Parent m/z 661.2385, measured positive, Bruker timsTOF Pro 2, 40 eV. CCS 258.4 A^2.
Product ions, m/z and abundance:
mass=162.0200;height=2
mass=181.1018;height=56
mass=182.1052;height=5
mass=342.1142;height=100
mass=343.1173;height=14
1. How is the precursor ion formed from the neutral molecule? [2M+Na]+
2. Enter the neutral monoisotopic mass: 319.1242
3. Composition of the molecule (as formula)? C17H21NO3S
4. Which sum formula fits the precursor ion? C34H42N2NaO6S2+
5. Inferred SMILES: O(C)CCS(=O)(=O)NC(c1ccccc1)c1ccc(C)cc1
